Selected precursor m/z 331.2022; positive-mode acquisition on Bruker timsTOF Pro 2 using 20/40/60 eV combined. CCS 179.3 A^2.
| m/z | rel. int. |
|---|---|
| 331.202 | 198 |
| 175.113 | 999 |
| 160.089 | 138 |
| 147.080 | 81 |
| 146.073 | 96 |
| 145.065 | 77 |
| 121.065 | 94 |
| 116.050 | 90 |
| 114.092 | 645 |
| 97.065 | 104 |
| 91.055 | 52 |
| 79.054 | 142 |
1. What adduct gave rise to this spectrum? [M+H]+
2. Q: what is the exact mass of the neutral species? 330.1943
3. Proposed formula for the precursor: C19H27N2O3+
4. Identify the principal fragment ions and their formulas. 175.113 C12H15O+; 160.089 C11H12O+; 114.092 C6H12NO+; 97.065 C6H9O+; 79.054 C6H7+
5. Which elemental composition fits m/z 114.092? C6H12NO+
6. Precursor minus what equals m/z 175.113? C7H12N2O2
7. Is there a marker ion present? 91.055 = benzyl/tropylium
8. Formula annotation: C19H26N2O3
9. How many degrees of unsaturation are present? 8
10. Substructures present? methoxy; urea; benzene ring
11. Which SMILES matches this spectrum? COc1ccc2c(c1)CCCC2CNC(=O)NC1CC2CCC1O2
